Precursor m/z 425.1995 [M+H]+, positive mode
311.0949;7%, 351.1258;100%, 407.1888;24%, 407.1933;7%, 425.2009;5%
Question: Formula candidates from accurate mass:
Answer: C14H28N6O9 (+1.1 ppm), C25H29ClN2O2 (+1.1 ppm), C15H26F6N4O3 (+3.1 ppm); 68 CHNOPSFCl formulas within 5 ppm
Question: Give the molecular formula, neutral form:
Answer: C25H29ClN2O2
Question: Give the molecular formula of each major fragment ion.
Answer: 407.1888 C25H28ClN2O+; 351.1258 C21H20ClN2O+; 311.0949 C18H16ClN2O+
Question: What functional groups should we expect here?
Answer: methoxy; benzene ring; pyrazole; aryl chloride
Question: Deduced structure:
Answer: COc1ccccc1-n1nc(C2CC(C)(C)OC(C)(C)C2)cc1-c1ccc(Cl)cc1
Question: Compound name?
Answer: Cav 2.2 blocker 1
Question: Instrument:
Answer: Orbitrap ID-X
Question: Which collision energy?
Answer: NCE 30%
